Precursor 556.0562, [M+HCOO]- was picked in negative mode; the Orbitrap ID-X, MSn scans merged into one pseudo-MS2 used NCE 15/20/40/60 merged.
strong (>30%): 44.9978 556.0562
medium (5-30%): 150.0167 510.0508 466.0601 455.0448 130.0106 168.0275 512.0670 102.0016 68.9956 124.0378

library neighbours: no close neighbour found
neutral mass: 511.0592
candidate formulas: C25H14Cl2F3N5 (+0.3 ppm), C18H16ClFN7O6P (+1.5 ppm), C19H18ClF4N3O5S (-2.3 ppm), C16H21N3O12S2 (+2.6 ppm), C22H20ClF2N3O3S2 (-4.4 ppm); 275 CHNOPSFCl formulas within 5 ppm
formula: C19H18ClF4N3O5S
fragments: 512.0670 C19H19ClF4N3O5S-, 510.0508 C19H17ClF4N3O5S-, 102.0016 C3H4NOS-, 68.9956 CF3-, 44.9978 CHO2-
neutral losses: CO2 (carbon dioxide) to 512.0670, CH2O2 (formic acid from the adduct) to 510.0508
groups: ester; amide; methoxy; thioether; benzene ring; pyrimidine; trifluoromethyl
smiles: COC(=O)CCNC(=O)C(C)Sc1cc(-n2c(=O)cc(C(F)(F)F)n(C)c2=O)c(F)cc1Cl
name: Tiafenacil
